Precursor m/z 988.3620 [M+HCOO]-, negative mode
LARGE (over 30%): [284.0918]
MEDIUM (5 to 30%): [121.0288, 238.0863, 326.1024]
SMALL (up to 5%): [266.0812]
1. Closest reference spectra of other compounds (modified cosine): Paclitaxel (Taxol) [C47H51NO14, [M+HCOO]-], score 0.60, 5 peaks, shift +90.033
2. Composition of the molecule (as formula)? C50H57NO17
3. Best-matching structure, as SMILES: CC(=O)OC12COC1CC(OC1OCC(O)C(O)C1O)C1(C)C(=O)C(O)C3=C(C)C(OC(=O)C(O)C(NC(=O)c4ccccc4)c4ccccc4)CC(O)(C(OC(=O)c4ccccc4)C21)C3(C)C
4. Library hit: 10-Deacetyl-7-xylosyl Paclitaxel
5. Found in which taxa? Taxus cuspidata, Taxus baccata, Taxus wallichiana
6. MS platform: Orbitrap ID-X
7. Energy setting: 20% (normalized)
